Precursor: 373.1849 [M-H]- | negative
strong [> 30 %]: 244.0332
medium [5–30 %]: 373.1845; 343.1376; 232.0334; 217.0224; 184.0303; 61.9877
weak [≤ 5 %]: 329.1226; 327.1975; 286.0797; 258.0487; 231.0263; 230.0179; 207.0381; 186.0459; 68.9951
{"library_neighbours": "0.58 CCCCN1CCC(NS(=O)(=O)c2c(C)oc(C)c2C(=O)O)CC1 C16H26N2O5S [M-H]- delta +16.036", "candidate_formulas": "C14H26N6O6 (+2.1 ppm), C12H31FN6O2S2 (-3.3 ppm), C10H25F3N10S (-3.9 ppm), C20H27FN4S (-5.0 ppm); 32 CHNOPSFCl formulas within 5 ppm", "formula": "C20H27FN4S", "rdbe": "9", "groups": "tertiary amine; nitrile; thioether; benzene ring; pyridine; aryl fluoride", "smiles": "CCN(CC)CCCC(C)Nc1c(C#N)c(SC)nc2ccc(F)cc12", "instrument": "Orbitrap ID-X", "collision_energy": "NCE 45"}
